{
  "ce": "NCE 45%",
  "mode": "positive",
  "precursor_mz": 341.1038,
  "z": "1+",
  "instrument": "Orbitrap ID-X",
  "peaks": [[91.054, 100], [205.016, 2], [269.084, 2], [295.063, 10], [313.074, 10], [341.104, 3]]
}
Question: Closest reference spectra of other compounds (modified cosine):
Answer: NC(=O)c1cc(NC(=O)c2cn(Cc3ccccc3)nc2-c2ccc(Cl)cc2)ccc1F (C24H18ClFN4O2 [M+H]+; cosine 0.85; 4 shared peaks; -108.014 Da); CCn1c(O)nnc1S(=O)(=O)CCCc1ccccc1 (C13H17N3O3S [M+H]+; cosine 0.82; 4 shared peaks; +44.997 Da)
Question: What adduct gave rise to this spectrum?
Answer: [M+H]+
Question: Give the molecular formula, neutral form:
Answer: C19H17ClN2O2
Question: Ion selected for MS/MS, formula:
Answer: C19H18ClN2O2+
Question: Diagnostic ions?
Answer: 91.054 = benzyl/tropylium
Question: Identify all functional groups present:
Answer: ester; benzene ring; pyridine; aryl chloride
Question: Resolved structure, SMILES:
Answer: CCOC(=O)c1cnc2c(Cl)cccc2c1NCc1ccccc1
